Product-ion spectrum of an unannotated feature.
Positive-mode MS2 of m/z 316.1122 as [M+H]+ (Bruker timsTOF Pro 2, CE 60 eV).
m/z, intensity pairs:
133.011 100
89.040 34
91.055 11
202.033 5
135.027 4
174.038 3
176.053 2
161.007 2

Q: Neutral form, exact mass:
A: 315.1041
Q: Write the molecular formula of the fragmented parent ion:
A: C16H18N3O2S+
Q: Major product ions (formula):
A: 202.033 C11H8NOS+
Q: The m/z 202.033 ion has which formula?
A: C11H8NOS+
Q: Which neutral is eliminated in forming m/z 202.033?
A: C5H10N2O
Q: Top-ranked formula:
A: C16H17N3O2S
Q: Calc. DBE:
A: 10
Q: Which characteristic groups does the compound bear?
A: amide; lactam; benzene ring; thiazole
Q: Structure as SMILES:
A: Cc1nc(-c2ccccc2)c(C(=O)NC2CCN(C)C2=O)s1
Q: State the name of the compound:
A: 2-methyl-N-(1-methyl-2-oxopyrrolidin-3-yl)-4-phenyl-1,3-thiazole-5-carboxamide
